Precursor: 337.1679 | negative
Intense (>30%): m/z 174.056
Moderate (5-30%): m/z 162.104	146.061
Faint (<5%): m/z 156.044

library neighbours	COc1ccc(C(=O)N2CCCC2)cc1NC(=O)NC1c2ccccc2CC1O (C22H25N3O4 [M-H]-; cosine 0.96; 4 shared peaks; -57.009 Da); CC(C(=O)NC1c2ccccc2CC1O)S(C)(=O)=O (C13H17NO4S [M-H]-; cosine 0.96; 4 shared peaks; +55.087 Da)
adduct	[M-H]-
neutral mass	338.1743
formula	C19H22N4O2
smiles	O=C(Nc1cccnc1N1CCCC1)NC1c2ccccc2CC1O
name	3-[(1R,2S)-2-hydroxy-2,3-dihydro-1H-inden-1-yl]-1-[2-(pyrrolidin-1-yl)pyridin-3-yl]urea
instrument	Bruker timsTOF Pro 2
collision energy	20 eV
ccs	186.5
